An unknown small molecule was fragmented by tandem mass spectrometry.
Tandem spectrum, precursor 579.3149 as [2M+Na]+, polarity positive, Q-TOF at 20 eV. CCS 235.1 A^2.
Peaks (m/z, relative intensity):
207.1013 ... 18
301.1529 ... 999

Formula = C15H22N2O3
Groups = amide, methoxy, pyridine
Smiles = CCC1OCCCC1C(=O)Nc1ccc(OC)nc1C
